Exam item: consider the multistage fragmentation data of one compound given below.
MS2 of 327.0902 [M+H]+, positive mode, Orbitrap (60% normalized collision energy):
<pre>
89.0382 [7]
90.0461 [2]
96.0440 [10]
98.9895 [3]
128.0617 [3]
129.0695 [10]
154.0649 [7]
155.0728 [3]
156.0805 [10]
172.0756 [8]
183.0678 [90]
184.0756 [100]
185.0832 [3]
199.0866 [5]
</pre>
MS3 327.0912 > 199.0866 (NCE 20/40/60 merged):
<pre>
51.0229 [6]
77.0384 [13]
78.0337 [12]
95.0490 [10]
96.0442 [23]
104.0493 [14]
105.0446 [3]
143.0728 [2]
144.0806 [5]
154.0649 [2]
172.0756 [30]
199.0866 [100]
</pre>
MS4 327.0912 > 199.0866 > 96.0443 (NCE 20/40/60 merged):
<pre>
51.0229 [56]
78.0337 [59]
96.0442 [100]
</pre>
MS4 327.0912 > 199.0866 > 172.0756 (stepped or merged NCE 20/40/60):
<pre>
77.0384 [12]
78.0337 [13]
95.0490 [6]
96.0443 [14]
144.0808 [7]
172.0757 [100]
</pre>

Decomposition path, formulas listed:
C16H15N4O2S+ -(C4H4N2OS)-> C12H11N2O+ -(C7H5N)-> C5H6NO+
C16H15N4O2S+ -(C4H4N2OS)-> C12H11N2O+ -(CHN)-> C11H10NO+
Question: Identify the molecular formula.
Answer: C16H14N4O2S
Question: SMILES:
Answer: Cc1nnsc1C(=O)NCc1cccc(Oc2ccccn2)c1
